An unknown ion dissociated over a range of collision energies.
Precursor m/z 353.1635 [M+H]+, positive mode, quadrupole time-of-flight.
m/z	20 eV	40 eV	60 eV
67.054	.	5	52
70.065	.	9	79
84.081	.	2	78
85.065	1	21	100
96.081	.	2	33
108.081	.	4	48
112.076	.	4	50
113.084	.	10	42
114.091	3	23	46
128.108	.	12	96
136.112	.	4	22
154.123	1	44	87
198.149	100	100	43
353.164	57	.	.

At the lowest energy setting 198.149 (C11H20NO2+) is the base peak; at the highest, 85.065 (C5H9O+) is.
1. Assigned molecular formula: C18H25ClN2O3
2. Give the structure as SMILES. O=C(CN(CC1CCCO1)CC1CCCO1)Nc1ccccc1Cl
3. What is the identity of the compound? 2-{bis[(oxolan-2-yl)methyl]amino}-N-(2-chlorophenyl)acetamide
